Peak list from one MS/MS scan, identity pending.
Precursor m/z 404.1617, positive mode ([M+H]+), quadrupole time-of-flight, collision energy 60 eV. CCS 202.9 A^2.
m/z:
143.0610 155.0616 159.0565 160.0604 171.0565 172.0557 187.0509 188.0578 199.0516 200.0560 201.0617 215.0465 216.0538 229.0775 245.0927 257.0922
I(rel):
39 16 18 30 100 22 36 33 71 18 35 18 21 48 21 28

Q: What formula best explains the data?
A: C23H21N3O4
Q: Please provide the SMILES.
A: N#Cc1ccc(OCCCn2nc(-c3ccc4c(c3)OCCCO4)ccc2=O)cc1
